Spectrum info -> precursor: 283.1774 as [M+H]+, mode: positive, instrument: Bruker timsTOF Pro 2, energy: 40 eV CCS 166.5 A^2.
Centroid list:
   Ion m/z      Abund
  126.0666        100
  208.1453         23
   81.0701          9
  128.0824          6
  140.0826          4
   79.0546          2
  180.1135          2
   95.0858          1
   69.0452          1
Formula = C13H22N4O3
Smiles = C(O)C(=O)NC1CCCCC1Cc1nn(C)c(=O)n1C
